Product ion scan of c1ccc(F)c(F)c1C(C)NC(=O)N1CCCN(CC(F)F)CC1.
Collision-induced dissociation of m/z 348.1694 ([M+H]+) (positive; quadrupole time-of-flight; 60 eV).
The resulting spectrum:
mass/charge & I % & assignment \\
74.041 & 10 & C3H5FN+ \\
84.081 & 5 & C5H10N+ \\
88.056 & 19 & C4H7FN+ \\
91.055 & 4 &  \\
92.031 & 3 & C3H4F2N+ \\
94.047 & 66 & C3H6F2N+ \\
98.084 & 4 & C5H10N2+ \\
101.039 & 28 &  \\
108.063 & 92 & C4H8F2N+ \\
115.036 & 4 & C6H5F2+ \\
120.063 & 7 & C5H8F2N+ \\
121.046 & 12 &  \\
122.078 & 100 & C5H10F2N+ \\
135.074 & 8 & C5H9F2N2+ \\
137.089 & 34 & C5H11F2N2+ \\
141.052 & 28 &  \\
162.097 & 5 & C7H12F2N2+ \\
163.069 & 33 & C6H9F2N2O+ \\
163.106 & 7 & C7H13F2N2+ \\
165.121 & 33 & C7H15F2N2+ \\
